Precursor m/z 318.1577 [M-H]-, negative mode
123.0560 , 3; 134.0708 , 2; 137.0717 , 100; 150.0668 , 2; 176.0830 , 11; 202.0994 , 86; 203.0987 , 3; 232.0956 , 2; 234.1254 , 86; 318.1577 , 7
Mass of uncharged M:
319.1644
Candidate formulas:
C15H21N5O3 (+1.7 ppm), C14H26ClN3O3 (-4.1 ppm), C14H25NO7 (+5.9 ppm), C10H19F2N9O (-9.7 ppm); 20 CHNOPSFCl formulas within 10 ppm
Best-fit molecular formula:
C15H21N5O3
Fragment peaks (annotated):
234.1254 C12H16N3O2-, 202.0994 C11H12N3O-, 176.0830 C9H10N3O-, 137.0717 C7H9N2O-
Candidate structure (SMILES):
CCc1cc(O)nc(CN2CC(OC)CC2c2nc(C)no2)n1
Instrument:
Bruker timsTOF Pro 2
Energy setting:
20 eV
Collision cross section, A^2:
181.1
